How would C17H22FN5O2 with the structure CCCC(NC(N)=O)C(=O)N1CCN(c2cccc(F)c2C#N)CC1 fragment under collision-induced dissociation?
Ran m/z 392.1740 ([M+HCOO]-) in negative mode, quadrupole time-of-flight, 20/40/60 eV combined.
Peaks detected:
204.0942 100 C11H11FN3-
141.0668 81 C6H9N2O2-
392.1745 19
135.0363 15 C7H4FN2-
346.1696 10 C17H21FN5O2-
303.1634 6 C16H20FN4O-
120.0238 2 C7H3FN-
CCS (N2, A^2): 189.6
